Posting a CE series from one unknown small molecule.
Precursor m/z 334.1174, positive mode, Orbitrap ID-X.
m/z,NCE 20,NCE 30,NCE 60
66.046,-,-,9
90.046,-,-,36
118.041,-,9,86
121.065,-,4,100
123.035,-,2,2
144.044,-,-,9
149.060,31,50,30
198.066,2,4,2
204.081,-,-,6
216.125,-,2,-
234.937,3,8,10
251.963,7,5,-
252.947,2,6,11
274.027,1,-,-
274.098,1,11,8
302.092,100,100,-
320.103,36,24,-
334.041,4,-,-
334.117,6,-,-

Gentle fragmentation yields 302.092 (C18H12N3O2+) as the main ion, while stronger fragmentation makes 121.065 (C8H9O+) the main ion.
Adduct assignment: [M+H]+. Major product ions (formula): 320.103 C18H14N3O3+; 302.092 C18H12N3O2+; 274.098 C17H12N3O+; 149.060 C9H9O2+; 121.065 C8H9O+; 118.041 C8H6O+; 90.046 C7H6+. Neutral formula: C19H15N3O3. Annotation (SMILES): COC(=O)c1ccc(Cn2c(-c3nnco3)cc3ccccc32)cc1.
